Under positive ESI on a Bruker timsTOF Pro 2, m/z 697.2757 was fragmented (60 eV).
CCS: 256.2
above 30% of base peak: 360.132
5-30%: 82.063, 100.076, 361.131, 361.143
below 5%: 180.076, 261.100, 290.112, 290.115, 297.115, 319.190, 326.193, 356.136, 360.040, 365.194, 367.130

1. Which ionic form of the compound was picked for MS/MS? [2M+Na]+
2. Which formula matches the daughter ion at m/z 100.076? C5H10NO+
3. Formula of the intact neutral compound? C19H19N3O3
4. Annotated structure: O=C(Cc1cccc2ccccc12)NC1(c2ncon2)CCOCC1
